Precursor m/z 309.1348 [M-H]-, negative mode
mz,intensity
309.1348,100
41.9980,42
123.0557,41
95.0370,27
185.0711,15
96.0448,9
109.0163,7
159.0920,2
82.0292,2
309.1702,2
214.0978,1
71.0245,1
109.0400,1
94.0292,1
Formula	C17H18N4O2
Fragments	185.0711 C11H9N2O-; 123.0557 C6H7N2O-; 41.9980 CNO-
Groups	amide; benzene ring; indole
Smiles	[nH]1cc(CCNC(=O)Cn2nc(C)ccc2=O)c2ccccc12
Instrument	Orbitrap ID-X
Collision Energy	stepped or merged NCE 20/30/60
